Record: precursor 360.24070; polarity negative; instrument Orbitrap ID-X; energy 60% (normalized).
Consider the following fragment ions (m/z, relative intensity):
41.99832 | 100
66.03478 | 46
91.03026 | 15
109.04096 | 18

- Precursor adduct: [M-H]-
- Formulas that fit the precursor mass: C19H31N5O2 (+0.6 ppm), C16H32FN5O3 (-2.6 ppm), C18H36ClN3O2 (-4.5 ppm); 8 CHNOPSFCl formulas within 5 ppm
- Which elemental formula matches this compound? C19H31N5O2
- Write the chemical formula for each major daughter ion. 109.04096 C5H5N2O-; 66.03478 C4H4N-; 41.99832 CNO-
- Loss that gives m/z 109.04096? C14H25N3O
- Which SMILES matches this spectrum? C1CN(C)CCC1N1CCC(CCNC(=O)c2ccc(C(N)=O)[nH]2)CC1
